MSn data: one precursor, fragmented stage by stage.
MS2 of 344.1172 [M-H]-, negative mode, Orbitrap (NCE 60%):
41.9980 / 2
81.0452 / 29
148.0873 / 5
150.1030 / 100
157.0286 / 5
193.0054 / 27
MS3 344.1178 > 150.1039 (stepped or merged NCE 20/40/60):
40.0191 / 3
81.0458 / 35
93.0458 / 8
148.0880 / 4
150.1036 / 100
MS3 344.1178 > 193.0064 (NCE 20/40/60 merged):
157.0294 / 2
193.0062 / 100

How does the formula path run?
C18H19ClN3O2- -(C10H7ClO2)-> C8H12N3-
C18H19ClN3O2- -(C8H13N3)-> C10H6ClO2-
Which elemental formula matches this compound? C18H20ClN3O2. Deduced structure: O=C(Cc1cc(Cl)cc2c1OCC2)N1CCCC(c2ccn[nH]2)C1.
